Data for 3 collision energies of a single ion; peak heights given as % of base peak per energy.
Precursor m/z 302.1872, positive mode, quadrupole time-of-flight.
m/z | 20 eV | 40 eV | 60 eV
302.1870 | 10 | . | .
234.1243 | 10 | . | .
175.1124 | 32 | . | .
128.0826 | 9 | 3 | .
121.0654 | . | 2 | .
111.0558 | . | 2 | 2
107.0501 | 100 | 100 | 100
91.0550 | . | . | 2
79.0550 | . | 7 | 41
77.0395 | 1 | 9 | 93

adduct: [M+H]+
fragments: 234.1243 C12H16N3O2+; 175.1124 C12H15O+; 107.0501 C7H7O+; 79.0550 C6H7+; 77.0395 C6H5+
formula: C17H23N3O2
smiles: CCCc1nnc(NCc2ccccc2OC2CCCC2)o1
